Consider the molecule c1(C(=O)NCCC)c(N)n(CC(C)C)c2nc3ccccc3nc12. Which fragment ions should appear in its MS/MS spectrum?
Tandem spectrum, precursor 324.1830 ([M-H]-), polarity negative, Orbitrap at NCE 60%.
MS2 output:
239.129:100[C14H15N4-] 196.075:16[C11H8N4-] 183.067:15[C10H7N4-] 182.059:26[C10H6N4-] 168.056:3[C10H6N3-] 156.056:2 155.048:8 142.040:4
